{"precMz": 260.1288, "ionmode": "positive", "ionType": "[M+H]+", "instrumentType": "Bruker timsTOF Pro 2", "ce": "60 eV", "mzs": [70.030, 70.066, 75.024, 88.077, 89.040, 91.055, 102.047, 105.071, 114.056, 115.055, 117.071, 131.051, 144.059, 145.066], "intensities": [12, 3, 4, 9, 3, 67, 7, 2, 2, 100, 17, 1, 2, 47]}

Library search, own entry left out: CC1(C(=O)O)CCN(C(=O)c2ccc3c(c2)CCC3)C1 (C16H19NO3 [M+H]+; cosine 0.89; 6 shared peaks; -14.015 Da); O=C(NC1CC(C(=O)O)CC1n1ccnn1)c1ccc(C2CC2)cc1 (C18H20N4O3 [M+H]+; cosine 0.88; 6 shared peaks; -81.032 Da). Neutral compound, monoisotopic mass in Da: 259.1208. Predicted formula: C15H17NO3. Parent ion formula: C15H18NO3+. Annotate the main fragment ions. 145.066 C10H9O+; 115.055 C9H7+; 91.055 C7H7+. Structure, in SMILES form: Cc1ccc2c(CC(=O)N3CCOCC3)coc2c1.
